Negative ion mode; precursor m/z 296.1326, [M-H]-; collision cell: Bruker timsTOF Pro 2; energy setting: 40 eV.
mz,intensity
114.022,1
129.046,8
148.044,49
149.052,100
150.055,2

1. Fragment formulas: 149.052 C8H6FN2-; 148.044 C8H5FN2-; 129.046 C8H5N2-
2. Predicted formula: C16H16FN5
3. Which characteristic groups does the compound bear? tertiary amine; benzene ring; imidazole; pyrimidine; aryl fluoride
4. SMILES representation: Cc1ncc2c(n1)CN(Cc1nc3c(F)cccc3[nH]1)CC2
5. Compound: 4-fluoro-2-({2-methyl-5H,6H,7H,8H-pyrido[3,4-d]pyrimidin-7-yl}methyl)-1H-1,3-benzodiazole
